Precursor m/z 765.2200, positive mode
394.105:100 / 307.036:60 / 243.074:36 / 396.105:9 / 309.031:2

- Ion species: [2M+Na]+
- Proposed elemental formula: C15H21N3O6S
- Report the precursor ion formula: C30H42N6NaO12S2+
- Predicted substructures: aniline nitrogen, sulfonamide, carbamate, benzene ring, morpholine
- Candidate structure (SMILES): O=C(Oc1cccc(NS(=O)(=O)N2CCOCC2)c1)N1CCOCC1
- Identify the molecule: 3-[(morpholine-4-sulfonyl)amino]phenyl morpholine-4-carboxylate
- Instrument: Bruker timsTOF Pro 2
- Which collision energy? 60 eV
- CCS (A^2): 260.5
